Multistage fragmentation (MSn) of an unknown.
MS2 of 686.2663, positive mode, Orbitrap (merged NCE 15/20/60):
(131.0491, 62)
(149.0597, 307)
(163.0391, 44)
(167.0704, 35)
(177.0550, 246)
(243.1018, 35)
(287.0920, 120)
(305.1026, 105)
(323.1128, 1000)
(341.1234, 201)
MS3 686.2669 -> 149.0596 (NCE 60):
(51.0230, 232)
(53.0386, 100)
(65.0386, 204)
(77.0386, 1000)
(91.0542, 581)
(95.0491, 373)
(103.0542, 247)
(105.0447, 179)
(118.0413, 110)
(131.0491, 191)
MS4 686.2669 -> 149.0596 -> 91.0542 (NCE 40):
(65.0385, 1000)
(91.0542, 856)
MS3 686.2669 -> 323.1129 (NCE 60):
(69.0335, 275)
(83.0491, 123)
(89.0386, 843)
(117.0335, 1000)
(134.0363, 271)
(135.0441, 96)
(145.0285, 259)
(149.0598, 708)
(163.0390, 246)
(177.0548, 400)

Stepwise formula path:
C31H44NO16+ -(C22H35NO14)-> C9H9O2+ -(C2H2O2)-> C7H7+
C31H44NO16+ -(C15H25NO9)-> C16H19O7+
Adduct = [M+NH4]+
Formula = C31H40O16
Smiles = COc1ccc(C=CC(=O)OC2C(C)OC(OC3C=C(CO)C4C(OC5OC(CO)C(O)C(O)C5O)OC=CC34)C(O)C2O)cc1O
Name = Scropheanoside I
